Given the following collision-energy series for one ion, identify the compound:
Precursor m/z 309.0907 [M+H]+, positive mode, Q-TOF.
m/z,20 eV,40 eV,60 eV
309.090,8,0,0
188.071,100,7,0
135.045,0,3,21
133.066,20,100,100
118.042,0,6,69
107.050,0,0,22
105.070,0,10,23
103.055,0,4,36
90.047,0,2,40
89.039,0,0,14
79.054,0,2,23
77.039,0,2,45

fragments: 188.071 C11H10NO2+, 107.050 C7H7O+, 90.047 C7H6+, 89.039 C7H5+, 79.054 C6H7+, 77.039 C6H5+
formula: C14H16N2O4S
smiles: COc1cccc(-c2cnc(CN3CCCS3(=O)=O)o2)c1
